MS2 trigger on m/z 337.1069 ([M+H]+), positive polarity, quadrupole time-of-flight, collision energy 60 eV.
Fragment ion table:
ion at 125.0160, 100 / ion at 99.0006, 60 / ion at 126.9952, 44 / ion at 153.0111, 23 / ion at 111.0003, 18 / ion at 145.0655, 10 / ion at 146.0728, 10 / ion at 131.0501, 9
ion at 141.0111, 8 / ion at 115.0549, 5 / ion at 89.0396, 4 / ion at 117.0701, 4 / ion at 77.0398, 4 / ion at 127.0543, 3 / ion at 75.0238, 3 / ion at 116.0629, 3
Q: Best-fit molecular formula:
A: C15H17ClN4O3
Q: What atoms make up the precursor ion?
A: C15H18ClN4O3+
Q: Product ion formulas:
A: 153.0111 C8H6ClO+; 126.9952 C6H4ClO+; 125.0160 C7H6Cl+; 111.0003 C6H4Cl+; 99.0006 C5H4Cl+
Q: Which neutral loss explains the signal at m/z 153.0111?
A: C7H12N4O2
Q: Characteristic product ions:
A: 125.0160 = chlorobenzyl; 77.0398 = phenyl
Q: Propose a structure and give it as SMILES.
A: O(c1ccc(Cl)cc1)C1CCN(C(=O)NCc2noc(C)n2)C1
